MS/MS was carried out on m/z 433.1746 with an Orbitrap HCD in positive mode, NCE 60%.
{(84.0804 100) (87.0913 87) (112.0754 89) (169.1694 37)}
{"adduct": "[M+H]+", "formula": "C20H24F4N2O4", "fragments": "112.0754 C6H10NO+, 84.0804 C5H10N+", "smiles": "CC(C)(C)OC(=O)N1CCC(C(=O)NCC(=O)c2ccc(F)c(C(F)(F)F)c2)CC1"}
